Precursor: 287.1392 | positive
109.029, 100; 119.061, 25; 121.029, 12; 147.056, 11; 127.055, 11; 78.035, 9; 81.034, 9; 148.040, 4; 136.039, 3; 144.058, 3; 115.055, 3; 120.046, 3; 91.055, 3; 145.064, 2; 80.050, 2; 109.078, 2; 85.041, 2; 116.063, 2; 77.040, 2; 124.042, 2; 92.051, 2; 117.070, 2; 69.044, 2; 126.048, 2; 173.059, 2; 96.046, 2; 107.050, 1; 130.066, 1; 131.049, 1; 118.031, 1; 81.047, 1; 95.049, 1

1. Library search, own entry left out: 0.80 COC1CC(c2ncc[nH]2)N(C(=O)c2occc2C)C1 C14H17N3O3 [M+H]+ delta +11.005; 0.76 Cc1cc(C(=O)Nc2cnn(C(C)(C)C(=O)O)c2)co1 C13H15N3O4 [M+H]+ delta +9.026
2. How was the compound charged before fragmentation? [M+H]+
3. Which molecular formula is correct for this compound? C16H18N2O3
4. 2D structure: NC1CCN(C(=O)c2occc2COc2ccccc2)C1
5. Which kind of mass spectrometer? Bruker timsTOF Pro 2
6. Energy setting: 60 eV
7. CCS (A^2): 167.6
